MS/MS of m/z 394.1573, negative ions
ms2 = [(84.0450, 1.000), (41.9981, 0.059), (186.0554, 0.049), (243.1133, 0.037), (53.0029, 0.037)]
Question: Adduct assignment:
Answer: [M-H]-
Question: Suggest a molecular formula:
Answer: C22H22FN3O3
Question: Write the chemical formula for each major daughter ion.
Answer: 243.1133 C14H15N2O2-, 186.0554 C11H8NO2-, 84.0450 C4H6NO-, 53.0029 C3HO-, 41.9981 CNO-
Question: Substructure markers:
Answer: 41.9981 = cyanate
Question: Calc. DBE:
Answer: 13
Question: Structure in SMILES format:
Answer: O=C(Nc1ccc(CN2CCCC2=O)cc1)C1CC(=O)N(c2ccccc2F)C1
Question: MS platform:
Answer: Orbitrap ID-X
Question: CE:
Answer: 60% (normalized)
